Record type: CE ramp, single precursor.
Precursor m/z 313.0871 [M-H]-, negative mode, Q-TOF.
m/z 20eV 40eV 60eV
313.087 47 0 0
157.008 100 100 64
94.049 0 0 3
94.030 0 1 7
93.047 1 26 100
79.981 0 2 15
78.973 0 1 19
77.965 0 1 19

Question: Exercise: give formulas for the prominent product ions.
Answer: 157.008 C5H5N2O2S-, 79.981 H2NO2S-, 78.973 HNO2S-, 77.965 NO2S-
Question: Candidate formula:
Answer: C13H18N2O5S
Question: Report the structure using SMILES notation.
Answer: O=C(O)C(CNS(=O)(=O)c1cccnc1)C1CCOCC1
